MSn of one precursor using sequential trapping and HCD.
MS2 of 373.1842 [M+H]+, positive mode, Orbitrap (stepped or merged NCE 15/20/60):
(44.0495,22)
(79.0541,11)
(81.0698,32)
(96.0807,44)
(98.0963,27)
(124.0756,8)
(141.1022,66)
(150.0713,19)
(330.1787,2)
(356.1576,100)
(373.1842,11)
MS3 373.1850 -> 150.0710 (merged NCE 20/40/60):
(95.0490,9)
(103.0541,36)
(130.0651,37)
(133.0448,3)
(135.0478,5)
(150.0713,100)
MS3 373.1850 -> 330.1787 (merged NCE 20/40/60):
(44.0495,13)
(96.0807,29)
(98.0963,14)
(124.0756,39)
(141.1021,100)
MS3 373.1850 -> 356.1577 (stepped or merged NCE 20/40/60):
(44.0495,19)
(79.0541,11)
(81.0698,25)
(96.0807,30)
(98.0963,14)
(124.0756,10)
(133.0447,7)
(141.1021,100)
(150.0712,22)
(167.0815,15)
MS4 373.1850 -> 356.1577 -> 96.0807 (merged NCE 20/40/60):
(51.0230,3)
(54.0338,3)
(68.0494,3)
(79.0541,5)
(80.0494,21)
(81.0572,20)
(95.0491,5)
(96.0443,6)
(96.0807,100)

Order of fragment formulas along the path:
C17H24F3N4O2+ -(C8H15F2N3O2)-> C9H9FN+
C17H24F3N4O2+ -(CHNO)-> C16H23F3N3O+
C17H24F3N4O2+ -(H3N)-> C17H21F3N3O2+ -(C11H11F3N2O2)-> C6H10N+
Question: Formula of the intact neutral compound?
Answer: C17H23F3N4O2
Question: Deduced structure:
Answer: NC(=O)NCC1CCCN(C(=O)NCCc2ccccc2C(F)(F)F)C1
